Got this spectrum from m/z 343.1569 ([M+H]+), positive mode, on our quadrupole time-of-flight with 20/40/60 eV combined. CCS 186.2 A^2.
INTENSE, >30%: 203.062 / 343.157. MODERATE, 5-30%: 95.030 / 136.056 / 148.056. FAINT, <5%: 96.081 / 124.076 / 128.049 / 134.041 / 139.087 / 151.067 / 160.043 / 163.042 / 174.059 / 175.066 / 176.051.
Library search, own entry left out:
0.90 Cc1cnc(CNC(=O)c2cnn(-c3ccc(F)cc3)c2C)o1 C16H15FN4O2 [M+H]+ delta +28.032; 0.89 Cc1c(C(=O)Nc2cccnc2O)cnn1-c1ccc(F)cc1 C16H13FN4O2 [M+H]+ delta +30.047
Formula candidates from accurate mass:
C18H19FN4O2 (+1.2 ppm), C11H24F2N6S2 (+7.1 ppm), C15H23FN4O2S (-8.6 ppm); 53 CHNOPSFCl formulas within 10 ppm
Elemental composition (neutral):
C18H19FN4O2
Assign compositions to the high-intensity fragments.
203.062 C11H8FN2O+, 175.066 C10H8FN2+, 95.030 C6H4F+
Which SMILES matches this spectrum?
Cc1c(C(=O)N2CCCC3C(=O)NCC32)cnn1-c1ccc(F)cc1
